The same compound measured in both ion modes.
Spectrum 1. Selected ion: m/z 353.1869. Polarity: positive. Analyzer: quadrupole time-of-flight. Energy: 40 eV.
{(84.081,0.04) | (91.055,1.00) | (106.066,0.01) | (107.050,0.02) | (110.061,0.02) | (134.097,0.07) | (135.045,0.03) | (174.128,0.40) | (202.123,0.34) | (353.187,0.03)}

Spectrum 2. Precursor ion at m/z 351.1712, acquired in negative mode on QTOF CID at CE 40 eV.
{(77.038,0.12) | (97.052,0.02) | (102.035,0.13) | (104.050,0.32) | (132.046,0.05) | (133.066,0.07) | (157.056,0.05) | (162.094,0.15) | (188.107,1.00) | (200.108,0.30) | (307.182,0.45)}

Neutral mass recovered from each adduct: 352.1796 from 353.1869 as [M+H]+, 352.1785 from 351.1712 as [M-H]-.
- What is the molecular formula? C21H24N2O3
- Fragment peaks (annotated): from the [M+H]+ precursor, 202.123 C13H16NO+; 174.128 C12H16N+; 134.097 C9H12N+; 91.055 C7H7+; 84.081 C5H10N+
- Predicted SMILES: O=C(NC(C(=O)O)c1ccccc1)C1CCCN(Cc2ccccc2)C1
- What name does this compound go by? (2S)-2-[(1-benzylpiperidin-3-yl)formamido]-2-phenylacetic acid
